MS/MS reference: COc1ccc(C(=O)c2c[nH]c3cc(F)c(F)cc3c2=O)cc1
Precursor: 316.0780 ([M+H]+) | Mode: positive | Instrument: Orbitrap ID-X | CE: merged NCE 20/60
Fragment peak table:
DOMINANT [above 30% of base peak] | 226.0311
INTERMEDIATE [5-30%] | 152.0303	164.0303	180.0255	208.0206	316.0783
